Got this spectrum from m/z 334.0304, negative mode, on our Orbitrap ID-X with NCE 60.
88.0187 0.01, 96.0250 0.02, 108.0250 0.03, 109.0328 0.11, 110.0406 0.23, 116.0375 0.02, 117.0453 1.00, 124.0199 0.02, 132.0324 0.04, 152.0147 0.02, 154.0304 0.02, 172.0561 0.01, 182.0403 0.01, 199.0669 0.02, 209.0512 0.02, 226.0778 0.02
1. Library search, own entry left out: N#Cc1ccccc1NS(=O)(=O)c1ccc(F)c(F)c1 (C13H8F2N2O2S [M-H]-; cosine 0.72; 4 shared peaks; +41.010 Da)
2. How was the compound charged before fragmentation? [M-H]-
3. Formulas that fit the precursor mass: C14H10FN3O4S (+0.2 ppm), C9H13F3NO7P (-1.5 ppm), C15H3F2N7O (+2.9 ppm); 48 CHNOPSFCl formulas within 5 ppm
4. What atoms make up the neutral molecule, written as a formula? C14H10FN3O4S
5. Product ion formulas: 117.0453 C7H5N2-; 110.0406 C6H5FN-; 108.0250 C6H3FN-
6. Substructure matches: carboxylic acid, aniline nitrogen, sulfonamide, benzene ring, pyridine, aryl fluoride
7. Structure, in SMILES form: O=C(O)c1cc(F)ccc1NS(=O)(=O)c1c[nH]c2ncccc12
